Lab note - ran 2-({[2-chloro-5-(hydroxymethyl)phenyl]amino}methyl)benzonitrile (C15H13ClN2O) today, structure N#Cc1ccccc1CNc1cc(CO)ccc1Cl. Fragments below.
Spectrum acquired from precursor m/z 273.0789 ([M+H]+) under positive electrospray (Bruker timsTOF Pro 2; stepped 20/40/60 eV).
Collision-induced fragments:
89.0387	371	C7H5+
94.0653	300	C6H8N+
116.0498	999	C8H6N+
140.0266	211	C7H7ClN+
157.0292	460	C7H8ClNO+
219.0920	467	C15H11N2+
220.0990	374	C15H12N2+
273.0791	319	C15H14ClN2O+
Collision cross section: 159.8
